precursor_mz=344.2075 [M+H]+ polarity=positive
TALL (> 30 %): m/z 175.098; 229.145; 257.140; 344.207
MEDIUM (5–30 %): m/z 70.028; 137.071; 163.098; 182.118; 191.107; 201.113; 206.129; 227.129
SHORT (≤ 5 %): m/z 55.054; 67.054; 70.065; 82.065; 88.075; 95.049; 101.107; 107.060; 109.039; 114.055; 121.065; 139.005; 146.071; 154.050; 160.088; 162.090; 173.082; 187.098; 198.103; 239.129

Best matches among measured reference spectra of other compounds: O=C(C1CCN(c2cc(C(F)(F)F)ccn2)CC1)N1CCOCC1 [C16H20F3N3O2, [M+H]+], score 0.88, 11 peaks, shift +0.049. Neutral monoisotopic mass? 343.2008. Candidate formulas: C18H33NOS2 (-0.4 ppm), C13H26ClN9 (+0.7 ppm), C18H25N5O2 (-1.8 ppm), C9H27FN9O2P (-2.1 ppm), C12H30ClN5O4 (+4.6 ppm); 15 CHNOPSFCl formulas within 5 ppm. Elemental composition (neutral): C18H25N5O2. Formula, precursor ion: C18H26N5O2+. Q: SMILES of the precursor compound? CCc1c[nH]c2ncnc(N3CCC(C(=O)N4CCOCC4)CC3)c12. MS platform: Orbitrap ID-X. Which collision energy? NCE 20/45/60 merged.
